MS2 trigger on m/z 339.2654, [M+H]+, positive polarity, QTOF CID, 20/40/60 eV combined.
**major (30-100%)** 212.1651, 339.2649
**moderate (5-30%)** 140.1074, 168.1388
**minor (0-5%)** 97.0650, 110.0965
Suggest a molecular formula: C19H34N2O3
Structure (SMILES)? C1C(O)C2(CCN(C(C)C(=O)N3CCCCCC3)CC2)C1OCC
